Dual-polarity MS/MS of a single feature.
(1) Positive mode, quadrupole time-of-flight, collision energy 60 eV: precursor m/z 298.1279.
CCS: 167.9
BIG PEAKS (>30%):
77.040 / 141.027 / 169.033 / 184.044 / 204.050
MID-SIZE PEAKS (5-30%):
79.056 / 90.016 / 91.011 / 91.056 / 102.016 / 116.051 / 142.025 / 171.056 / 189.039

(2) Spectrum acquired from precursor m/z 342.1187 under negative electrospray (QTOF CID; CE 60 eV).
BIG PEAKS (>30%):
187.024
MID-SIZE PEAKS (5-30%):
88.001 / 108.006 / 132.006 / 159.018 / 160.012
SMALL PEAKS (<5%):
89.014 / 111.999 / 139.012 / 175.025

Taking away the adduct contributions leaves 297.1206 from 298.1279 as [M+H]+, 297.1205 from 342.1187 as [M+HCOO]-.
{"formula": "C13H14F3N5", "fragments": "from the [M+H]+ precursor, 204.050 C6H5F3N5+, 189.039 C6H4F3N4+, 184.044 C6H4F2N5+, 169.033 C6H3F2N4+, 77.040 C6H5+", "name": "N-[(cyclohex-3-en-1-yl)methyl]-3-(trifluoromethyl)-[1,2,4]triazolo[4,3-b]pyridazin-6-amine", "smiles": "FC(F)(F)c1nnc2ccc(NCC3CC=CCC3)nn12"}
